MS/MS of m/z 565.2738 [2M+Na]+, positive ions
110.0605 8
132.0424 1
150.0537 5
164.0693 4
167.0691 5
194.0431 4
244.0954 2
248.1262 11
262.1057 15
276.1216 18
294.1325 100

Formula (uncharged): C13H21NO5. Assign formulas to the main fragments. 276.1216 C13H19NNaO4+; 262.1057 C12H17NNaO4+; 248.1262 C12H19NNaO3+. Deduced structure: COC1(CC(=O)N2CCC(O)(C(=O)O)CC2)CCC1. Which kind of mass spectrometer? Bruker timsTOF Pro 2. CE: 60 eV. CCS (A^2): 241.2.
